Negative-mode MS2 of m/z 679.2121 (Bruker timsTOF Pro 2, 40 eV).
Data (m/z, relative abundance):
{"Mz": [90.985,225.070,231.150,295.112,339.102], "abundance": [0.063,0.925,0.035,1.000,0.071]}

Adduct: [2M-H]-
Precursor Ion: C30H39N4O10S2-
Formula: C15H20N2O5S
Groups: carboxylic acid, amide, aniline nitrogen, sulfonamide, benzene ring
Smiles: Cc1ccc(NC(=O)C(C)(C)C(=O)O)cc1N1CCCS1(=O)=O
